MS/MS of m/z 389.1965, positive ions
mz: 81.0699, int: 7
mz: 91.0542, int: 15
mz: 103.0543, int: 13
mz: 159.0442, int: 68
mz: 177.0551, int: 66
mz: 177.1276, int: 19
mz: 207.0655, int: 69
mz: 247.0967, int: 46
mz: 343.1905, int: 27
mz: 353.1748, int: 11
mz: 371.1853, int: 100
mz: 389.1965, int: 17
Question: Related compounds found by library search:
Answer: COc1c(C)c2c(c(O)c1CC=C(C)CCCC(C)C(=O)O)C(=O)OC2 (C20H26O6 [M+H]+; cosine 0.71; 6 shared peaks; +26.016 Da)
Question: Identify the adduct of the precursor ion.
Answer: [M+H]+
Question: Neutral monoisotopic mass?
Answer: 388.1886
Question: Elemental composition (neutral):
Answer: C22H28O6
Question: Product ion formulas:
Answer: 371.1853 C22H27O5+, 247.0967 C14H15O4+, 207.0655 C11H11O4+, 177.0551 C10H9O3+, 159.0442 C10H7O2+
Question: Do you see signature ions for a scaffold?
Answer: 91.0542 = benzyl/tropylium
Question: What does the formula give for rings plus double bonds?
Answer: 9
Question: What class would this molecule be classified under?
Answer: Terpene lactones
Question: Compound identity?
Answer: Mycophenolic acid IV
Question: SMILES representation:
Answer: COc1c(C)c2c(c(O)c1CC=C(C)CCC=C(C)CCC(=O)O)C(=O)OC2
Question: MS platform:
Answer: Orbitrap ID-X, MSn scans merged into one pseudo-MS2
Question: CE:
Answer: stepped or merged NCE 15/20/40/60
